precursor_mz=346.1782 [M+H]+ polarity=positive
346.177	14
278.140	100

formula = C19H19N7
groups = benzene ring, imidazole, pyrimidine
smiles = c1ccc(Cn2ccnc2)c(CNc2ncnc3c2ncn3C2CC2)c1
name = 9-cyclopropyl-N-({2-[(1H-imidazol-1-yl)methyl]phenyl}methyl)-9H-purin-6-amine
instrument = Bruker timsTOF Pro 2
collision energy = 20 eV
ccs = 180.8
